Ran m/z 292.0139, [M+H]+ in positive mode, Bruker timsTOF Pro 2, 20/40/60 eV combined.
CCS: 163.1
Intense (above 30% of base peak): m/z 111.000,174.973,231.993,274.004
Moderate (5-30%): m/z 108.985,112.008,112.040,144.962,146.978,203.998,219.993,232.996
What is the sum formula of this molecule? C11H11Cl2NO4. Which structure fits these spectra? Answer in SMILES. OC(=O)CCNC(=O)COc1ccc(Cl)cc1Cl. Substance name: 3-[2-(2,4-dichlorophenoxy)acetamido]propanoic acid.
